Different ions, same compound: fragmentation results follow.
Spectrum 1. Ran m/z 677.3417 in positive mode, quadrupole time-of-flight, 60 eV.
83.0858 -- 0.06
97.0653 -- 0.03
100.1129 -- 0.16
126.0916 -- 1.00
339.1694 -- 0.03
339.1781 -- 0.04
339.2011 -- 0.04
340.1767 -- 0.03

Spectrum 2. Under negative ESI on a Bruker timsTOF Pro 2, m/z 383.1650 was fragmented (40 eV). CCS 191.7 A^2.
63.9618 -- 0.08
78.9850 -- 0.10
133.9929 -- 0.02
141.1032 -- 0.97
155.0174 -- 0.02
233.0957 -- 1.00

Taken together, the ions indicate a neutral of 338.1672 from 677.3417 as [2M+H]+, 338.1668 from 383.1650 as [M+HCOO]-.
Question: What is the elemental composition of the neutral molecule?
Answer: C17H26N2O3S
Question: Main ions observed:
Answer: from the [2M+H]+ precursor, 126.0916 C7H12NO+; 100.1129 C6H14N+; 83.0858 C6H11+
Question: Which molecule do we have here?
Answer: 4-methyl-N-[2-(2-phenylethanesulfonyl)ethyl]piperidine-1-carboxamide
Question: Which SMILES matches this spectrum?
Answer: CC1CCN(C(=O)NCCS(=O)(=O)CCc2ccccc2)CC1
